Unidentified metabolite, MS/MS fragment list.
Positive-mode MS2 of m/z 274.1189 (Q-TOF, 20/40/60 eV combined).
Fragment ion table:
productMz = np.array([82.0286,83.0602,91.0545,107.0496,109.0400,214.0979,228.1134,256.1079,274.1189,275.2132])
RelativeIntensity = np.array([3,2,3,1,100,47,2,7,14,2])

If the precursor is [M+H]+, then M = 274.1189 - 1.0073 = 273.1116 Da.
26 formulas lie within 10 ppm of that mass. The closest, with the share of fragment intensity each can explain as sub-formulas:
C14H15N3O3 +1.0 ppm, 99%
C11H16FN3O4 -3.2 ppm, 99%
C9H16ClN7O +4.2 ppm, 98%
C8H16N7O2P +4.8 ppm, 99%
Candidate C14H15N3O3 preferred (+1.0 ppm, RDBE 9); candidates such as C11H16FN3O4 achieve the same coverage only with more heteroatom kinds.
MS2 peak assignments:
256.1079 C14H14N3O2+, loss of water (H2O)
214.0979 C12H12N3O+, loss of acetic acid (C2H4O2)
109.0400 C5H5N2O+, loss of C9H11NO2
Q: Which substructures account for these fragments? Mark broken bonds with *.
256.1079 *C(=O)CCc1ccc(NC(=O)c2cnn(C)c2)cc1
214.0979 *Cc1ccc(NC(=O)c2cnn(C)c2)cc1
109.0400 *C(=O)c1cnn(C)c1
Record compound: 3-[4-(1-methyl-1H-pyrazole-4-amido)phenyl]propanoic acid [C14H15N3O3] Cn1cc(C(=O)Nc2ccc(CCC(=O)O)cc2)cn1
